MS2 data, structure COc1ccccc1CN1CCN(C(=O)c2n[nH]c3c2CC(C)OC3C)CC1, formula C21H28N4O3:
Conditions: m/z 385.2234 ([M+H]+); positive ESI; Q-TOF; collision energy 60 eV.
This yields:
- major [over 30%]: 91.0543
- moderate [5 to 30%]: 93.0700 / 121.0652
- minor [up to 5%]: 65.0387 / 77.0388
CCS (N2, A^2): 202.0
